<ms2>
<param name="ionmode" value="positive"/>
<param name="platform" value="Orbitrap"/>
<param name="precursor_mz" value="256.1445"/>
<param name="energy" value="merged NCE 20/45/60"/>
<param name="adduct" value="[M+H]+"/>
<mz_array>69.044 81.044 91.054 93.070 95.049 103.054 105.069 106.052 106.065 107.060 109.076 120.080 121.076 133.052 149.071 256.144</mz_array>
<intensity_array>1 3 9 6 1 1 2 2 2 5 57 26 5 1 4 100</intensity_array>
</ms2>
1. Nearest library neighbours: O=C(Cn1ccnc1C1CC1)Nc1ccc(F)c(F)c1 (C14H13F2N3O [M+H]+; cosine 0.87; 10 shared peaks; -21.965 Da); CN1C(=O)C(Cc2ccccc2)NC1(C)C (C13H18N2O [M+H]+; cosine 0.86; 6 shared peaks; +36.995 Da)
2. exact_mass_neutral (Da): 255.1372
3. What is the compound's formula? C15H17N3O
4. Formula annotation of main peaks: 120.080 C8H10N+, 109.076 C6H9N2+, 107.060 C6H7N2+, 93.070 C7H9+, 91.054 C7H7+
5. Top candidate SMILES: Cc1ccccc1NC(=O)Cn1ccnc1C1CC1
